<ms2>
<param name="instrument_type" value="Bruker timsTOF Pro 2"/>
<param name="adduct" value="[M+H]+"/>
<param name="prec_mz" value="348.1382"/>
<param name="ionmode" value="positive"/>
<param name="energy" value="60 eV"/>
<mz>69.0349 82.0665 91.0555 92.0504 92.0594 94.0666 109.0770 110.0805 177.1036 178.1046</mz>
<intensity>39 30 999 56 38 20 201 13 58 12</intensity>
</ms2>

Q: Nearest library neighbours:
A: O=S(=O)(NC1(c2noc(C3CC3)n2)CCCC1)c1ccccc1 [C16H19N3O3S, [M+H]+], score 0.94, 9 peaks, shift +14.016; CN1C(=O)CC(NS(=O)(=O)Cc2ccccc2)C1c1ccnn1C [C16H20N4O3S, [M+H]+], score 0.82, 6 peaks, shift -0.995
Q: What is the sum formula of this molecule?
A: C17H21N3O3S
Q: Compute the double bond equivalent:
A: 9
Q: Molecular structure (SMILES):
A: Cc1ccc(S(=O)(=O)NC2(c3noc(C4CC4)n3)CCCC2)cc1
Q: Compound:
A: N-[1-(5-cyclopropyl-1,2,4-oxadiazol-3-yl)cyclopentyl]-4-methylbenzene-1-sulfonamide
